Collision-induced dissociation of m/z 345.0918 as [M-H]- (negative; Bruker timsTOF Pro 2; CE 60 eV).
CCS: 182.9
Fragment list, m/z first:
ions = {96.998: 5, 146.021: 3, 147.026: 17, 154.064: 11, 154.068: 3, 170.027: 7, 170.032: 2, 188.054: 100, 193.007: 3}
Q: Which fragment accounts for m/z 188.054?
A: C11H10NS-
Q: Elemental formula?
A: C17H18N2O4S
Q: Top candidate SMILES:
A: O=C(O)C1COCCN1C(=O)c1csc(CCc2ccccc2)n1
Q: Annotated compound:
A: 4-[2-(2-phenylethyl)-1,3-thiazole-4-carbonyl]morpholine-3-carboxylic acid
